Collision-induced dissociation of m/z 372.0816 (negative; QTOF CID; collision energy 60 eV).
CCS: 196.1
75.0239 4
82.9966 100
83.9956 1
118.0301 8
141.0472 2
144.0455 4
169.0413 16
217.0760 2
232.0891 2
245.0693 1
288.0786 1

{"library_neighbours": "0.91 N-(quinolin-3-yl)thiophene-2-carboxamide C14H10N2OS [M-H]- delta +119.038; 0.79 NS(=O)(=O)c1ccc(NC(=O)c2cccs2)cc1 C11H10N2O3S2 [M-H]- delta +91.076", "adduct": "[M-H]-", "formula": "C21H15N3O2S", "fragments": "169.0413 C10H5N2O-; 118.0301 C7H4NO-; 82.9966 C4H3S-", "groups": "amide; benzene ring; pyridine; thiophene", "smiles": "O=C(Nc1cnc2ccccc2c1)c1cccc(NC(=O)c2cccs2)c1"}
